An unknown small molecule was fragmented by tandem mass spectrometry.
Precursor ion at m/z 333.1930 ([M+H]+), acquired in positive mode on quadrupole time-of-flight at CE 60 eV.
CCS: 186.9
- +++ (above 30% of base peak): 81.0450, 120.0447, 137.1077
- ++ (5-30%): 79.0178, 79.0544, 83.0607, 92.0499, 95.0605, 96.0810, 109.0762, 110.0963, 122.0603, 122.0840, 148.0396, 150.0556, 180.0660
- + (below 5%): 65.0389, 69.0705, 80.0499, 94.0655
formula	C17H24N4O3
smiles	Cc1c(C(=O)NCc2nccn2CC(C)C)[nH]c(C)c1C(=O)OC
